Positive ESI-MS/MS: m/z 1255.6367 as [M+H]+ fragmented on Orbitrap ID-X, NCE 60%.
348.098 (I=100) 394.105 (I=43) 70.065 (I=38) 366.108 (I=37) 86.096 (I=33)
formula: C62H86N12O16
fragments: 70.065 C4H8N+
diagnostic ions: 70.065 = pyrrolinium (proline/pyrrolidine immonium)
name: Actinomycin D
smiles: Cc1c2oc3c(C)ccc(C(=O)NC4C(=O)NC(C(C)C)C(=O)N5CCCC5C(=O)N(C)CC(=O)N(C)C(C(C)C)C(=O)OC4C)c3nc-2c(C(=O)NC2C(=O)NC(C(C)C)C(=O)N3CCCC3C(=O)N(C)CC(=O)N(C)C(C(C)C)C(=O)OC2C)c(N)c1=O
reported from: Streptomyces parvulus, Streptomyces anthocyanicus, Streptomyces lividans and 17 more
